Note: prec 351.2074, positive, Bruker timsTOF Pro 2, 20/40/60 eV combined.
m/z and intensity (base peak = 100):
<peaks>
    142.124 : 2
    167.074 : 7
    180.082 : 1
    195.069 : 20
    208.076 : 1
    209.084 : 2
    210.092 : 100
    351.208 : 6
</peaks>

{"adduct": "[M+H]+", "neutral_mass": "350.1994", "precursor_ion": "C22H27N2O2+", "fragments": "210.092 C14H12NO+; 195.069 C13H9NO+; 167.074 C12H9N+", "formula": "C22H26N2O2", "rdbe": "11", "groups": "amide, aniline nitrogen, benzene ring, pyrrolidine", "smiles": "Cc1ccc(Nc2ccccc2C(=O)N2CCC3(CCCOC3)C2)cc1"}
